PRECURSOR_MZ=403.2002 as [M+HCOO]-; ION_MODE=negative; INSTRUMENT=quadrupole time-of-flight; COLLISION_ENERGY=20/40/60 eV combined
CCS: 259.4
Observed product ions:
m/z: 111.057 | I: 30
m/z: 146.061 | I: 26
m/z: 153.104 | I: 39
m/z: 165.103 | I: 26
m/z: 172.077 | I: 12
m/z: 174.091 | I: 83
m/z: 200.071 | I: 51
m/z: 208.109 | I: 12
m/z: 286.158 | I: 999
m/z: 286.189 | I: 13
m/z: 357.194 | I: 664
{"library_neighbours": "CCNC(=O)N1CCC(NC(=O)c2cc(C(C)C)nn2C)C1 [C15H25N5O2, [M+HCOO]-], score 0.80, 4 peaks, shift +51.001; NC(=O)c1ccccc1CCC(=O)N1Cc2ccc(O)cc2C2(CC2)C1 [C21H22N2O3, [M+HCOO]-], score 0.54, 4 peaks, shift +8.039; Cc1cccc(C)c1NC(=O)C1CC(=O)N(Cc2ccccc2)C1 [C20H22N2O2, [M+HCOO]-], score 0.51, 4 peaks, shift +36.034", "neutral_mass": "358.2005", "candidate_formulas": "C19H26N4O3 (+4.2 ppm), C13H27N8O2P (+7.1 ppm), C16H28ClFN6 (-7.8 ppm); 42 CHNOPSFCl formulas within 10 ppm", "formula": "C19H26N4O3", "precursor_ion": "C20H27N4O5-", "fragments": "357.194 C19H25N4O3-, 286.158 C16H20N3O2-, 200.071 C12H10NO2-", "neutral_losses": "CH2O2 (formic acid from the adduct) to 357.194", "groups": "amide, urea, benzene ring, pyrrolidine", "smiles": "CCNC(=O)N1CCC(NC(=O)C2CCCN2C(=O)c2ccccc2)C1"}
